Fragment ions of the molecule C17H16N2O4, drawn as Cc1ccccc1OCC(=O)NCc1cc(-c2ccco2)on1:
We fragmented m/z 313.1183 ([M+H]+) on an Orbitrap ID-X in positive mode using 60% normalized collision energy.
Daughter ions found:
#	Mass	norm. int.
1	91.0539	100
2	42.0337	74
3	121.0645	70
4	93.0695	26
5	109.0644	25
6	95.0124	16
7	119.0601	15
8	81.0332	8
9	65.0383	7
10	95.0488	5
11	107.0488	4
12	93.0330	4
